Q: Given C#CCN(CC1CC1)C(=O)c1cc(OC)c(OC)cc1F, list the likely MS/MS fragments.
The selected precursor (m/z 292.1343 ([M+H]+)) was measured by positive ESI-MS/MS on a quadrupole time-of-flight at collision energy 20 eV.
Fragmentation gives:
5-30%: [238.088 [C12H13FNO3+]]
above 30% of base peak: [183.046 [C9H8FO3+] 292.135 [C16H19FNO3+]]
